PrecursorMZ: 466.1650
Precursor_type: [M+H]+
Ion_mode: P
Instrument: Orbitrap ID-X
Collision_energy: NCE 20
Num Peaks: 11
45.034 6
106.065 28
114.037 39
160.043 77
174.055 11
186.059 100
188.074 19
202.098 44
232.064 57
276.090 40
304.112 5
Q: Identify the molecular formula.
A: C21H27N3O7S
Q: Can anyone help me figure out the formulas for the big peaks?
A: 232.064 C9H14NO4S+; 186.059 C8H12NO2S+; 160.043 C6H10NO2S+
Q: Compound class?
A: Lactams / Beta lactams
Q: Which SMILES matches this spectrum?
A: CCOC(=O)OC(C)OC(=O)C1N2C(=O)C(NC(=O)C(N)c3ccccc3)C2SC1(C)C
Q: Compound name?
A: bacampicillin
